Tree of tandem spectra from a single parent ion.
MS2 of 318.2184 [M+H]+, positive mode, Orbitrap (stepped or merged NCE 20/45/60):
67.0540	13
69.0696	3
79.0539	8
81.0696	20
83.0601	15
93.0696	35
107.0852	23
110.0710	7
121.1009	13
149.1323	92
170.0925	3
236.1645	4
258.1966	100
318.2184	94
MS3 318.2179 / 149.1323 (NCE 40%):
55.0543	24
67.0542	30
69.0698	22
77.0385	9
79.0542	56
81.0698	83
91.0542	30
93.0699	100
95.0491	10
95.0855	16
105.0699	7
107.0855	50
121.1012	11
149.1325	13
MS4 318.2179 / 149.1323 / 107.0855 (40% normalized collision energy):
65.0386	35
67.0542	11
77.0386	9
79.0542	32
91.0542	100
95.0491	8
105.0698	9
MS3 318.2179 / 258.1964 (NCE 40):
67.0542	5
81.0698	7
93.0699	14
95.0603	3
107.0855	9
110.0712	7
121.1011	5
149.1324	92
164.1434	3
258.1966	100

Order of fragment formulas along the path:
C18H28N3O2+, minus C7H11N3O2 gives C11H17+, minus C3H6 gives C8H11+
C18H28N3O2+, minus C2H4O2 gives C16H24N3+
{"formula": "C18H27N3O2", "name": "M2 ion channel blocker", "smiles": "COC(=O)C(CC1C=NC=N1)NCC12CC3CC(CC(C3)C1)C2"}
